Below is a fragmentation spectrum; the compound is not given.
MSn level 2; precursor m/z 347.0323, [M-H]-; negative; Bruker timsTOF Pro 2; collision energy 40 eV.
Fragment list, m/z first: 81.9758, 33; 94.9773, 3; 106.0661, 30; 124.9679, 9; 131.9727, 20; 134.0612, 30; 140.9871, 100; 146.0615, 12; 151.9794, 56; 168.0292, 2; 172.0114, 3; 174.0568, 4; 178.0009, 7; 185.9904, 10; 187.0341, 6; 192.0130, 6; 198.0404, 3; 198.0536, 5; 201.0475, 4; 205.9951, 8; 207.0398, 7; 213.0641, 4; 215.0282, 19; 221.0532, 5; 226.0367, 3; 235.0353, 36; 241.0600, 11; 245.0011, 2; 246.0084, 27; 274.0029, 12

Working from [M-H]-: M = 347.0323 + 1.0073 = 348.0396 Da.
Of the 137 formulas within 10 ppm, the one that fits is C13H11F3N2O4S (+1.2 ppm, RDBE 8).
Breaking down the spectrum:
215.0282 C11H7N2OS-, loss of C2H3F3O3
134.0612 C8H8NO-, loss of C5H2F3NO3S
131.9727 C4F2NS-, loss of C9H10FNO4
106.0661 C7H8N-, loss of C6H2F3NO4S
81.9758 C3NS-, loss of C10H10F3NO4
Top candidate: 5-({1-[4-(trifluoromethyl)-1,3-thiazol-2-yl]propyl}carbamoyl)furan-3-carboxylic acid, C13H11F3N2O4S, SMILES CCC(NC(=O)c1cc(C(=O)O)co1)c1nc(C(F)(F)F)cs1
